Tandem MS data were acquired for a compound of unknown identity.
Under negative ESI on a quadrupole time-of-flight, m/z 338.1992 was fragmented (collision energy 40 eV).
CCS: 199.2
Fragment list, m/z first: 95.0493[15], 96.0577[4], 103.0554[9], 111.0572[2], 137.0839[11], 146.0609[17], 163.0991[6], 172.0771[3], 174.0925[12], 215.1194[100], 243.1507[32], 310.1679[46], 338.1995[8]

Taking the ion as [M-H]-, the neutral mass is 338.1992 + 1.0073 = 339.2065 Da.
Got 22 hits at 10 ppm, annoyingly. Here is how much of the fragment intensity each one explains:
C19H25N5O +1.7 ppm, 100%
C16H26FN5O2 -1.7 ppm, 100%
C17H30N3O2P -3.2 ppm, 100%
C14H25F4N5 +5.5 ppm, 94%
C16H29N5OS -8.3 ppm, 100%
Tied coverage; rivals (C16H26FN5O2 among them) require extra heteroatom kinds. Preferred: C19H25N5O, +1.7 ppm, RDBE 10.
Top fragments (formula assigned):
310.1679 C17H20N5O-, loss of ethylene (C2H4)
243.1507 C15H19N2O-, loss of C4H5N3
215.1194 C13H15N2O-, loss of C6H9N3
174.0925 C11H12NO-, loss of C8H12N4
163.0991 C8H11N4-, loss of C11H13NO
146.0609 C9H8NO-, loss of C10H16N4
137.0839 C6H9N4-, loss of C13H15NO
103.0554 C8H7-, loss of C11H17N5O
96.0577 C4H6N3-, loss of C15H18N2O
Substructure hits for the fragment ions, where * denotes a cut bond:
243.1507 *N1CCN(C(=O)c2ccc(C3CCC3)cc2)CC1
174.0925 *N(*)C(=O)c1ccc(C2CCC2)cc1
163.0991 *CCN(CC*)Cc1n[nH]c(C)n1
96.0577 *Cc1n[nH]c(C)n1
Everything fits Cc1nc(CN2CCN(C(=O)c3ccc(C4CCC4)cc3)CC2)n[nH]1, a C19H25N5O molecule.
